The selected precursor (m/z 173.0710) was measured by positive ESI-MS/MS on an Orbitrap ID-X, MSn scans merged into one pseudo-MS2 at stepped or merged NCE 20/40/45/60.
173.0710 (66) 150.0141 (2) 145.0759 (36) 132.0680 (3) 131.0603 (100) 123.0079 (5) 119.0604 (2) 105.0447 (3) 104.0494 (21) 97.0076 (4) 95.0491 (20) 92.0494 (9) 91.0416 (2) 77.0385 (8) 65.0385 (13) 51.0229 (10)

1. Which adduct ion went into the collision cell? [M+H-H2O]+
2. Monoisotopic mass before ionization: 190.0742
3. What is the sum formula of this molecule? C10H10N2O2
4. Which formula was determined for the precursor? C10H9N2O+
5. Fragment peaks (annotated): 145.0759 C9H9N2+; 131.0603 C8H7N2+; 77.0385 C6H5+
6. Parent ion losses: CO (carbon monoxide) to 145.0759
7. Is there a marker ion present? 77.0385 = phenyl
8. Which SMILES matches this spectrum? O=C(O)CCc1nc2ccccc2[nH]1
9. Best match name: Procodazole
